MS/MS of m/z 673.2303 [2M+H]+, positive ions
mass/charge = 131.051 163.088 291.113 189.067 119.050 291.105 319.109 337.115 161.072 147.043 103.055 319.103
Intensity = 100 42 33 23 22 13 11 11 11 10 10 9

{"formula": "C19H16N2O4", "fragments": "319.109 C19H15N2O3+; 291.113 C18H15N2O2+; 189.067 C10H9N2O2+; 163.088 C9H11N2O+; 161.072 C9H9N2O+; 147.043 C9H7O2+; 131.051 C9H7O+; 119.050 C8H7O+", "groups": "lactone, amide, lactam, benzene ring", "smiles": "O=C1CCc2cc(NC(=O)C3Cc4ccccc4C(=O)O3)ccc2N1", "name": "1-oxo-N-(2-oxo-1,2,3,4-tetrahydroquinolin-6-yl)-3,4-dihydro-1H-2-benzopyran-3-carboxamide", "instrument": "Bruker timsTOF Pro 2", "collision_energy": "60 eV", "ccs": "279.3"}
